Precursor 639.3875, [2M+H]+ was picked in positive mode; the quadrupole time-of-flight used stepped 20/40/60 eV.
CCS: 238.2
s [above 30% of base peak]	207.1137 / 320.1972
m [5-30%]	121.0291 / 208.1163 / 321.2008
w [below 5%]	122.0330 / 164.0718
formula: C17H25N3O3
groups: amide; phenol; urea; benzene ring; piperazine
smiles: CC(C)C(C)NC(=O)N1CCN(C(=O)c2cccc(O)c2)CC1
